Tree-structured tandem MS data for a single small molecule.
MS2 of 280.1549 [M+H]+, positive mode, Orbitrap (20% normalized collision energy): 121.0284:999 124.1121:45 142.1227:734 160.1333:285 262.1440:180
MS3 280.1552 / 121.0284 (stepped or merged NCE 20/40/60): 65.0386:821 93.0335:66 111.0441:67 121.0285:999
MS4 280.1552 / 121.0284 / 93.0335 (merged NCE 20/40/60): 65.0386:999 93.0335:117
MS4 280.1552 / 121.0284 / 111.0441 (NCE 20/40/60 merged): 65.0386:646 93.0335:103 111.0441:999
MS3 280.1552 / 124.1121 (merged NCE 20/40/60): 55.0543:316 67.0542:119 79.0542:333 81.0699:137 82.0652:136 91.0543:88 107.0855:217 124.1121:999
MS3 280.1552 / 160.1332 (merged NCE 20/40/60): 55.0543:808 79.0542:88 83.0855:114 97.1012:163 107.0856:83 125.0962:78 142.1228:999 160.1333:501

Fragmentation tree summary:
C15H22NO4+, minus C8H17NO2 gives C7H5O2+, minus CO gives C6H5O+
C15H22NO4+, minus C7H8O4 gives C8H14N+
C15H22NO4+, minus C7H4O2 gives C8H18NO2+
What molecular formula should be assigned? C15H21NO4. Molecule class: Benzenoids > Benzene and substituted derivatives > Benzoic acids and derivatives. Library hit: Salcaprozic acid. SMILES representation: O=C(O)CCCCCCCNC(=O)c1ccccc1O.
